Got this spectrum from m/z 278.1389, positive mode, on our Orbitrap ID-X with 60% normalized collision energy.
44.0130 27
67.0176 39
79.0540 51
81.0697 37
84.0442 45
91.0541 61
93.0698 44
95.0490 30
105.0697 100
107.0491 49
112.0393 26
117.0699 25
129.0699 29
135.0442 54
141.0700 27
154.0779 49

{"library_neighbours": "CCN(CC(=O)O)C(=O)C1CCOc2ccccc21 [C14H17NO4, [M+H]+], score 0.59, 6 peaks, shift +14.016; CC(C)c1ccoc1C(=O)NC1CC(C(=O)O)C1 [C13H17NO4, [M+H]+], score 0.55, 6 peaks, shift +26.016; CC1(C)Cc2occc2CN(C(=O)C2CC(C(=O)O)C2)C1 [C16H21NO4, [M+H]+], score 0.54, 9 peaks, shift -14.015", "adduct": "[M+H]+", "neutral_mass": "277.1314", "formula": "C15H19NO4", "smiles": "O1C(=O)C2(CC(=O)C=C(C)C(N)=O)C3CCC1(C)C2C3", "name": "Pinthunamide"}
